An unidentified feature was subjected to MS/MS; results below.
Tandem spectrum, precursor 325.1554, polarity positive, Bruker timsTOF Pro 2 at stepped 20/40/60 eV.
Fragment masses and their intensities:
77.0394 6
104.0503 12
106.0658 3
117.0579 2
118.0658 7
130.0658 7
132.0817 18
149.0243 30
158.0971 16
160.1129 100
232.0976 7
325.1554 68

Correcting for [M+H]+, the parent compound comes out at 325.1554 - 1.0073 = 324.1481 Da.
Accurate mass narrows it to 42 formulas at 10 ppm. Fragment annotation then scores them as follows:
C16H21FN2O4 -1.3 ppm, 97%
C19H20N2O3 +2.3 ppm, 97%
C17H22F2N2S +2.9 ppm, 97%
C13H21N6O2P +5.4 ppm, 86%
C16H24N2O3S -8.1 ppm, 97%
Coverage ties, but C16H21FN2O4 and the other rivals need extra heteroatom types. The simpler C19H20N2O3 is right (+2.3 ppm; RDBE 11).
Fragment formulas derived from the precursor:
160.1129 C11H14N+, loss of C8H7NO3
158.0971 C11H12N+, loss of C8H9NO3
149.0243 C8H5O3+, loss of C11H16N2
132.0817 C9H10N+, loss of C10H11NO3
104.0503 C7H6N+, loss of C12H15NO3
Cleavage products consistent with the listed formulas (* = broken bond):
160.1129 *C1CCCN(c2ccccc2)C1
158.0971 *C1CCCN(c2ccccc2)C1
149.0243 *C(=O)c1cccc2c1OCO2
Identity: N-(1-phenylpiperidin-3-yl)-1,3-dioxaindane-4-carboxamide, C19H20N2O3, structure c1cc2c(c(C(=O)NC3CCCN(c4ccccc4)C3)c1)OCO2.
